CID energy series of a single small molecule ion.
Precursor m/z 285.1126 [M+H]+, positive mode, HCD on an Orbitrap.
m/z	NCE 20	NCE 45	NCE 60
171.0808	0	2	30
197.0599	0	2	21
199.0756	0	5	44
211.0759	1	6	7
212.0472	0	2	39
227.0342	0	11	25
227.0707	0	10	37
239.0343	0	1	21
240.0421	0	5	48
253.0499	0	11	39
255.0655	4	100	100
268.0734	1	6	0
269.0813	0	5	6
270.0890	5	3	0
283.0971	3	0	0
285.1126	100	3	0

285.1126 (C17H17O4+) rules the low-energy spectrum, and 255.0655 (C15H11O4+) rules the high-energy one.
Q: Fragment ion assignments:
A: 255.0655 C15H11O4+, 240.0421 C14H8O4+, 227.0707 C14H11O3+, 212.0472 C13H8O3+, 199.0756 C13H11O2+, 197.0599 C13H9O2+
Q: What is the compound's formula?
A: C17H16O4
Q: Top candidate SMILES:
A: C=CC(C)(C)c1c2ccoc2c(OC)c2oc(=O)ccc12
Q: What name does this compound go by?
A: Benahorin
